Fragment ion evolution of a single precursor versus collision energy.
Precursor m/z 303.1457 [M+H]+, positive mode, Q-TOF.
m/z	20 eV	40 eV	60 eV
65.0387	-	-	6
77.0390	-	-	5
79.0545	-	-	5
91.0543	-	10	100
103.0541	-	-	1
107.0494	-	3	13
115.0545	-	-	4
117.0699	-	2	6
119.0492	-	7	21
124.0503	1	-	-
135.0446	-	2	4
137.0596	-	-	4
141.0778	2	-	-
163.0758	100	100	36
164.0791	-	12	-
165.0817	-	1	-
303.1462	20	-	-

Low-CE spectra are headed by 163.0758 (C10H11O2+); high-CE spectra are headed by 91.0543 (C7H7+).
Assigned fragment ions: 163.0758 C10H11O2+, 119.0492 C8H7O+, 107.0494 C7H7O+, 91.0543 C7H7+. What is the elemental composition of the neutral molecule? C15H18N4O3. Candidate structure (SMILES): C(=O)(CCn1cncn1)NC(C)c1ccc2c(c1)OCCO2.
